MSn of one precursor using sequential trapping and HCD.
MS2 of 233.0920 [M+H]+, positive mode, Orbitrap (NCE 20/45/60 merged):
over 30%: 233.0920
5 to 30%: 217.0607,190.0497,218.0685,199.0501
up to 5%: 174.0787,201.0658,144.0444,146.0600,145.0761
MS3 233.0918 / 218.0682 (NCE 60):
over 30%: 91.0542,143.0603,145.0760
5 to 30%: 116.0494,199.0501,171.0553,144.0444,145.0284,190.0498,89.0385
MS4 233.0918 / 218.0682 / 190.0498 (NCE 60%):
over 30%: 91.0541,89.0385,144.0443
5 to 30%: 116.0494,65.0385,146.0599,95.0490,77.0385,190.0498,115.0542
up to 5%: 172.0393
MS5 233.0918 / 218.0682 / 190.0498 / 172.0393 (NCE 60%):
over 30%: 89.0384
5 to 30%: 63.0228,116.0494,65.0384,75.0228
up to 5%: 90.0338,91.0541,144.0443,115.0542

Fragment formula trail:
C12H13N2O3+, minus CH3 gives C11H10N2O3+, minus CH2N gives C10H8NO3+, minus H2O gives C10H6NO2+
Formula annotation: C12H12N2O3
Top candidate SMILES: COc1ccc(C(=O)O)cc1-c1ccnn1C
